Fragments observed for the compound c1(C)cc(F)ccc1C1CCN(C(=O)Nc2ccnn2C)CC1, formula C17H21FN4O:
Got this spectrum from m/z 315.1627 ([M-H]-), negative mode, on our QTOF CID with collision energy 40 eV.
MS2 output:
mz 96.0572 intens 180;
mz 107.0134 intens 677;
mz 109.0462 intens 969;
mz 122.0358 intens 999;
mz 123.0602 intens 75;
mz 190.1018 intens 274;
mz 192.1190 intens 130;
mz 315.1626 intens 539
Ion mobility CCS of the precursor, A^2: 183.6
